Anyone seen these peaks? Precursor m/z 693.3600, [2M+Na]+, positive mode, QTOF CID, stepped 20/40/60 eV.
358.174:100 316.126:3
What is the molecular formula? C17H25N3O4. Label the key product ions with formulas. 358.174 C17H25N3NaO4+. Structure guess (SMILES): CC(C)Oc1ccc(CNC(=O)CCC(=O)N2CCOCC2)cn1.
